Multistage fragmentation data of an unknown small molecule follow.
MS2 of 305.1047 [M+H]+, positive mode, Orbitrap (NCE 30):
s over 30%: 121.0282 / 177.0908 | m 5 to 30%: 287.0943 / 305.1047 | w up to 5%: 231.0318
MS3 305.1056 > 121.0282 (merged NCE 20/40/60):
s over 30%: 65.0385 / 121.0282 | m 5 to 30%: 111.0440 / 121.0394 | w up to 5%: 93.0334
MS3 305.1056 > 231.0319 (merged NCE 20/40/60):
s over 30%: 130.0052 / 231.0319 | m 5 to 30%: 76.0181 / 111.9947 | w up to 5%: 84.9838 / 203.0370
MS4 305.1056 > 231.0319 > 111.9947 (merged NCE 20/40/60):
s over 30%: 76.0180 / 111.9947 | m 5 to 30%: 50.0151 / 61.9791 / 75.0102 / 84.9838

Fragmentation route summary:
C16H18ClN2O2+ -(C9H13ClN2)-> C7H5O2+
C16H18ClN2O2+ -(C4H10O)-> C12H8ClN2O+ -(C7H5NO)-> C5H3ClN+
Which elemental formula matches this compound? C16H17ClN2O2. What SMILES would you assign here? CCCCOc1ccc(C(=O)Nc2ccc(Cl)cn2)cc1.
